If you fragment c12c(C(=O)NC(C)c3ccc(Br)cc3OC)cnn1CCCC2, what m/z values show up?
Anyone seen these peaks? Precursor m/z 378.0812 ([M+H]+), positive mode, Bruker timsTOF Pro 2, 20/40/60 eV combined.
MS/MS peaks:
378.082[26][C17H21BrN3O2+] 212.992[100][C9H10BrO+] 166.098[14][C8H12N3O+] 149.072[26][C8H9N2O+] 134.073[19][C7H8N3+] 123.092[6][C7H11N2+] 119.049[11] 104.062[20][C8H8+]
